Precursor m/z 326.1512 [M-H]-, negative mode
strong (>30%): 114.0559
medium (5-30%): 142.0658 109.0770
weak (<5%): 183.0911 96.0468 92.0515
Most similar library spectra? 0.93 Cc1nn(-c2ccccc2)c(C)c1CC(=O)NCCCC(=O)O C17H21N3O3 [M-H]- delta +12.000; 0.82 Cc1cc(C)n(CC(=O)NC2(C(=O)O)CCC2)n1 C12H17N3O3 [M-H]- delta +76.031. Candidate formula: C18H21N3O3. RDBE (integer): 10. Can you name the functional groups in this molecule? carboxylic acid; amide; benzene ring; pyrrolidine; pyrazole. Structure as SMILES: Cc1nn(-c2ccccc2)c(C)c1CC(=O)N1CCC(C(=O)O)C1. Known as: 1-[2-(3,5-dimethyl-1-phenyl-1H-pyrazol-4-yl)acetyl]pyrrolidine-3-carboxylic acid. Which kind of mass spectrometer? Bruker timsTOF Pro 2. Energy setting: 60 eV. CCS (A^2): 189.9.
